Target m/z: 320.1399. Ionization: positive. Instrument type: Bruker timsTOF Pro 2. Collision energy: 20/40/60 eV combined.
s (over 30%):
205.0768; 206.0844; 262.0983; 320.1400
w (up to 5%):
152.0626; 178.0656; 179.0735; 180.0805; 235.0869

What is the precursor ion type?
[M+H]+
Formulas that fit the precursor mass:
C19H17N3O2 (+1.7 ppm), C9H15F2N9O2 (+3.0 ppm), C16H21ClF3N (+3.6 ppm), C9H18FN9OS (-4.0 ppm), C12H22FN5S2 (+8.0 ppm); 43 CHNOPSFCl formulas within 10 ppm
Neutral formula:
C19H17N3O2
Identify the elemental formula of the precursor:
C19H18N3O2+
MS2 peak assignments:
262.0983 C16H12N3O+, 235.0869 C15H11N2O+, 206.0844 C14H10N2+, 205.0768 C14H9N2+
Neutral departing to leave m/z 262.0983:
C3H6O
Degree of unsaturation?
13
Which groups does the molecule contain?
amide, methoxy, benzene ring, pyridine
SMILES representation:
COC1CN(C(=O)c2cc(-c3cccnc3)nc3ccccc23)C1
